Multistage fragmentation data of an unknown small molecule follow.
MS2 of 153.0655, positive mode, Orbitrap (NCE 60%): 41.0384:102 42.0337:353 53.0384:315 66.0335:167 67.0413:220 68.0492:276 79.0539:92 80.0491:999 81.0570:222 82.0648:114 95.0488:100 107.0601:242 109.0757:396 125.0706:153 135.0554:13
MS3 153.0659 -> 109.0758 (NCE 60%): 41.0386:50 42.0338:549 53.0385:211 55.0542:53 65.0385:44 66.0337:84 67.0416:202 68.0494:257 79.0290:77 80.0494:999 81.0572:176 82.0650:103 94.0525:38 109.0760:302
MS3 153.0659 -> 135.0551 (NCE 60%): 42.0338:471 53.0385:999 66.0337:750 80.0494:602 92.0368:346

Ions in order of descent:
C7H9N2O2+ -(CO2)-> C6H9N2+
C7H9N2O2+ -(H2O)-> C7H7N2O+
Question: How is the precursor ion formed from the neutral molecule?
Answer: [M+H]+
Question: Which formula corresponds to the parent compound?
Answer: C7H8N2O2
Question: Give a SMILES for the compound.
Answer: Cc1cc(C(=O)O)c(C)nn1
